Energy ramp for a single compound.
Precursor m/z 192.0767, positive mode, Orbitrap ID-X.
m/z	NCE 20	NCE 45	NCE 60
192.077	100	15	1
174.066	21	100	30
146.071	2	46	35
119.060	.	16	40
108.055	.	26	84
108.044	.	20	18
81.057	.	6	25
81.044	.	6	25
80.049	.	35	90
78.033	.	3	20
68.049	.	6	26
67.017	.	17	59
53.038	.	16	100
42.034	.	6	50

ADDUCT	[M+H]+
FRAGMENTS	174.066 C9H8N3O+, 146.071 C8H8N3+
FORMULA	C9H9N3O2
SMILES	c12ccnn1c(C)c(C(=O)O)c(C)n2
